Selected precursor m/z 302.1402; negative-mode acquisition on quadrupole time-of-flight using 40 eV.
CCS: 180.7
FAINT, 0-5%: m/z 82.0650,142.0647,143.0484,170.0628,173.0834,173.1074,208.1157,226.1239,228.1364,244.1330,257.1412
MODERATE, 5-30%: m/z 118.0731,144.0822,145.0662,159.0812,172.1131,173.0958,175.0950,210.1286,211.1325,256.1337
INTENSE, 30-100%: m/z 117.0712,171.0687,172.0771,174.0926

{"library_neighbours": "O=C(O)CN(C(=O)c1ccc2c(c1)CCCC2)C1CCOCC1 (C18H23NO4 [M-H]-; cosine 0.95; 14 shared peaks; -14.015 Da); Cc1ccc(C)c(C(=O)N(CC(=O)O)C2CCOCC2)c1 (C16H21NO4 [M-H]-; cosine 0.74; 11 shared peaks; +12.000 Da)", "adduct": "[M-H]-", "neutral_mass": "303.1471", "formula": "C17H21NO4", "fragments": "256.1337 C16H18NO2-; 210.1286 C15H16N-; 174.0926 C11H12NO-; 172.1131 C12H14N-; 172.0771 C11H10NO-; 171.0687 C11H9NO-; 145.0662 C10H9O-; 117.0712 C9H9-", "rdbe": "8", "groups": "carboxylic acid, amide, benzene ring", "smiles": "O=C(O)CN(C(=O)c1ccc2c(c1)CCC2)C1CCOCC1"}
